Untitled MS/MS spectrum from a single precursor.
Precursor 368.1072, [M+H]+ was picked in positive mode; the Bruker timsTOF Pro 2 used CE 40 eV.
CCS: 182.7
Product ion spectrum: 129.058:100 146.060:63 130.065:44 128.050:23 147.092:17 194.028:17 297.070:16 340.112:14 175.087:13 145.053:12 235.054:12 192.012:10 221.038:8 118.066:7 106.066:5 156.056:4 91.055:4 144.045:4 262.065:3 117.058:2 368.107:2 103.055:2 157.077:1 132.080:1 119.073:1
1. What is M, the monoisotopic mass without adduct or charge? 367.0991
2. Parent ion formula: C19H18N3O3S+
3. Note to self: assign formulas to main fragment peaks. 340.112 C18H18N3O2S+; 297.070 C16H13N2O2S+; 194.028 C9H8NO2S+; 147.092 C9H11N2+; 146.060 C9H8NO+; 130.065 C9H8N+; 129.058 C9H7N+; 128.050 C9H6N+
4. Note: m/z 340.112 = C18H18N3O2S+
5. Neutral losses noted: CO (carbon monoxide) to 340.112
6. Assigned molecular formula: C19H17N3O3S
7. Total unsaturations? 13
8. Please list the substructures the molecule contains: lactam, sulfonamide, benzene ring, pyridine, piperazine
9. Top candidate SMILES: N1(S(=O)(=O)c2cccc3cnccc23)CCNC(=O)C1c1ccccc1
